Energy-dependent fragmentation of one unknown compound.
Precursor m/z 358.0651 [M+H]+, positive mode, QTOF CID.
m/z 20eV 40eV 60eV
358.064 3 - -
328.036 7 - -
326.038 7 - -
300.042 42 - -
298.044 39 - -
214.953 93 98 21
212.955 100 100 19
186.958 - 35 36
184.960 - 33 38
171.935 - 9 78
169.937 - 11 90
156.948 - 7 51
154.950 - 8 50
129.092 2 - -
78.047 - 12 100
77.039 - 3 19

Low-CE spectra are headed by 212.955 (C8H6BrO2+); high-CE spectra are headed by 78.047 (C6H6+).
fragments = 298.044 C13H17BrNO2+, 212.955 C8H6BrO2+, 184.960 C7H6BrO+, 169.937 C6H3BrO+, 154.950 C6H4Br+, 78.047 C6H6+, 77.039 C6H5+
formula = C15H20BrNO4
smiles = CCCC(C)(NC(=O)c1cc(OC)ccc1Br)C(=O)OC
